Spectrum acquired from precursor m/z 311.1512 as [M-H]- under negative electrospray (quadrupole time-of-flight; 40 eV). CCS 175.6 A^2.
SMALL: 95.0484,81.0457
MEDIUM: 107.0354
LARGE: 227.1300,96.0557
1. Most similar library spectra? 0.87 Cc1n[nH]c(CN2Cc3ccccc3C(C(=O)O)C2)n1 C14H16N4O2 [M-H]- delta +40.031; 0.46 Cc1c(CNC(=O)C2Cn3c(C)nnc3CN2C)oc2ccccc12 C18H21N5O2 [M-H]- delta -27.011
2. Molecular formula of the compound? C17H20N4O2
3. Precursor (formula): C17H19N4O2-
4. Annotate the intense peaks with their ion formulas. 227.1300 C13H15N4-, 107.0354 C4H3N4-, 96.0557 C4H6N3-
5. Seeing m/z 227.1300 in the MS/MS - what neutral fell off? C4H4O2
6. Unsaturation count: 10
7. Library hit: 2-[(4-cyclopropyl-5-methyl-4H-1,2,4-triazol-3-yl)methyl]-1,2,3,4-tetrahydroisoquinoline-4-carboxylic acid
8. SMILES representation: Cc1nnc(CN2Cc3ccccc3C(C(=O)O)C2)n1C1CC1
